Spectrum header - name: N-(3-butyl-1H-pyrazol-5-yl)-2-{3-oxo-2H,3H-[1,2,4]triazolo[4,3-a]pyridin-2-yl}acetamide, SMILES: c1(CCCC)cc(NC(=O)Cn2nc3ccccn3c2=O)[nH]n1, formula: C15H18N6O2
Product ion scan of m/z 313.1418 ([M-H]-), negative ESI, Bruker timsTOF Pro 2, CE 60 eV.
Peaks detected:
78.0371 <48>; 91.0303 <97>; 93.0450 <120>; 105.0334 <34>; 118.0406 <21>; 121.0285 <1000>; 134.0353 <452>; 138.1033 <376>; 164.0831 <615>
Ion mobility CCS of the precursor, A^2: 183.6
